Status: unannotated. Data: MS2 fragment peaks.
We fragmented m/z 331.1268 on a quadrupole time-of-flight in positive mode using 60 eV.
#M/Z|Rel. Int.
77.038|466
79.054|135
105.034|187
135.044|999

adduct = [M+H]+
neutral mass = 330.1191
precursor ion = C15H18F3N2O3+
fragments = 135.044 C8H7O2+; 105.034 C7H5O+; 79.054 C6H7+; 77.038 C6H5+
formula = C15H17F3N2O3
rdbe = 7
groups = amide; secondary amine; benzene ring; pyrrolidine; trifluoromethyl
smiles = CN(Cc1ccc2c(c1)OCO2)C(=O)C1CNCC1C(F)(F)F
name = (3S,4S)-N-[(1,3-dioxaindan-5-yl)methyl]-N-methyl-4-(trifluoromethyl)pyrrolidine-3-carboxamide
